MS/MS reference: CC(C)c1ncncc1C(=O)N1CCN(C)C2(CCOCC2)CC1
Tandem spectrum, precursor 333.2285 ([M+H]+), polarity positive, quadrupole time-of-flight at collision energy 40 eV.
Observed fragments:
major: m/z 149.0714 / 192.1141 / 206.1293
moderate: m/z 79.0545 / 81.0701 / 165.1024 / 302.1867
minor: m/z 77.0386 / 91.0544 / 93.0700 / 121.0766 / 131.0610
